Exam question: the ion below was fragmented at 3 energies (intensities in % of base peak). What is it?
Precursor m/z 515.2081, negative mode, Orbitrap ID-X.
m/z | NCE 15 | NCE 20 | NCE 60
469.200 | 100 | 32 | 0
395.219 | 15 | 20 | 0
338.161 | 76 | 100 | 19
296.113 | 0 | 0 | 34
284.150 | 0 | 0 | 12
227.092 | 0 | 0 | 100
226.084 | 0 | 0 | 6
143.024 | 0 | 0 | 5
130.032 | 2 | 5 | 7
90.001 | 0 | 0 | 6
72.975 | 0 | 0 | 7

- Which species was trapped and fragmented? [M+HCOO]-
- Write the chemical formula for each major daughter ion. 338.161 C18H20N5O2-
- Candidate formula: C23H30N6O3S
- Assigned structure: CCCn1c(=O)c2ccc(C(=O)NC3CCCC3)cc2n2c(SCC(=O)NC(C)C)nnc12
